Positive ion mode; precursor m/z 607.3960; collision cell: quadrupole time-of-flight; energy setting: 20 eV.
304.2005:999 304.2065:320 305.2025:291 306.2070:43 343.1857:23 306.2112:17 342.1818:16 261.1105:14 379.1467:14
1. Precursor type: [2M+H]+
2. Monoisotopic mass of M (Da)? 303.1947
3. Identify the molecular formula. C17H25N3O2
